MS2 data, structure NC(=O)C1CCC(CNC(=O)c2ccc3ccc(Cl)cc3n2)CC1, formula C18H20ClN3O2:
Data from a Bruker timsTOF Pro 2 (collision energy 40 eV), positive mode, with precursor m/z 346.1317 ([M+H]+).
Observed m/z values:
162.011,1000|95.086,214|190.006,167|219.033,113|207.033,55|180.021,47|301.111,43|189.022,34
283.101,22
